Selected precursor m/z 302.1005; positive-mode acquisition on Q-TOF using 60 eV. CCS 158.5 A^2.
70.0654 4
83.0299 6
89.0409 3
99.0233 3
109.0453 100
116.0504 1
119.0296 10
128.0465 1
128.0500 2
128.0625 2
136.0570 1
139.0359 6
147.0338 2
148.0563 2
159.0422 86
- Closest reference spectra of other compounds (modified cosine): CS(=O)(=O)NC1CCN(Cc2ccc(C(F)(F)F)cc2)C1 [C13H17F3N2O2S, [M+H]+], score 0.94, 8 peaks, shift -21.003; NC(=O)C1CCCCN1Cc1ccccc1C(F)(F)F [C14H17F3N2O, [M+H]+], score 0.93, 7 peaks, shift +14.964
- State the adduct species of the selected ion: [M+H]+
- Theoretical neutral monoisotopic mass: 301.0926
- What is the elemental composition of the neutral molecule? C14H14F3NO3
- Structure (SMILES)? O=C(O)CN(C(=O)Cc1ccccc1C(F)(F)F)C1CC1
